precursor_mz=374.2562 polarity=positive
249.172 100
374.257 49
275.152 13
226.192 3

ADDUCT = [M+H]+
CANDIDATE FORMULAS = C18H36N3O3P (-1.4 ppm), C20H31N5O2 (+3.1 ppm), C17H32F5N3 (-7.3 ppm), C25H31N3 (-7.7 ppm), C12H30F3N9O (-9.7 ppm); 19 CHNOPSFCl formulas within 10 ppm
FORMULA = C20H31N5O2
PRECURSOR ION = C20H32N5O2+
FRAGMENTS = 275.152 C14H19N4O2+, 249.172 C13H21N4O+
SMILES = O=C(NC1CCCCC1)NC1CCN(C(=O)C2CCc3[nH]ncc3C2)CC1
INSTRUMENT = Bruker timsTOF Pro 2
COLLISION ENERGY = 20 eV
CCS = 196.9
